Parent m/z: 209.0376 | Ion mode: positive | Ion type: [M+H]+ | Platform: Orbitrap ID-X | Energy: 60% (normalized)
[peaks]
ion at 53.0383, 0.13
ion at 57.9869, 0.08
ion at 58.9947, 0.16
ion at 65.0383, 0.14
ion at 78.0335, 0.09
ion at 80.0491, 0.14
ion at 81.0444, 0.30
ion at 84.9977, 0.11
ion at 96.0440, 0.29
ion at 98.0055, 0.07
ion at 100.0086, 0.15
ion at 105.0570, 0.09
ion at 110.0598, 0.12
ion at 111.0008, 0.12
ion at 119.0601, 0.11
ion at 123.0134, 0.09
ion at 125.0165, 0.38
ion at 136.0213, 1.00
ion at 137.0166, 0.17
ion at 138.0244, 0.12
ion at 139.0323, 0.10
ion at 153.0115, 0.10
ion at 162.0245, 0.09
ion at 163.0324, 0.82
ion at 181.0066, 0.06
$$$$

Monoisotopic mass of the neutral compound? 208.0306. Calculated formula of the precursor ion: C9H9N2O2S+. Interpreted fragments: 163.0324 C8H7N2S+, 137.0166 C6H5N2S+, 125.0165 C5H5N2S+. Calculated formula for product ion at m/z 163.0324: C8H7N2S+. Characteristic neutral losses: CH2O2 (formic acid (or H2O + CO)) to 163.0324. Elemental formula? C9H8N2O2S. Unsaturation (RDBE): 7. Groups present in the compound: carboxylic acid, imidazole, thiazole. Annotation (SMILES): O=C(O)c1c(C2CC2)nc2sccn12.
